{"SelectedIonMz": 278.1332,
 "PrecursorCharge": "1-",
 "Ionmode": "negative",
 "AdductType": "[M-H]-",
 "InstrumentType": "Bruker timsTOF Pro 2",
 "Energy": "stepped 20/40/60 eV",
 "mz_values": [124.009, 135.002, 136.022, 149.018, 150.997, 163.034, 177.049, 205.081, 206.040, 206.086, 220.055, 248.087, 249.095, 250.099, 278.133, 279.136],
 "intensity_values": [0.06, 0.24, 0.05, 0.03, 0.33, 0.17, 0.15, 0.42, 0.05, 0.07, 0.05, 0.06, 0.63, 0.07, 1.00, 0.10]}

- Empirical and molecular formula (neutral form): C14H21N3OS
- Report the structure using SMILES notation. c1(SCC)ccc(NC(=O)N2CCCCCC2)cn1
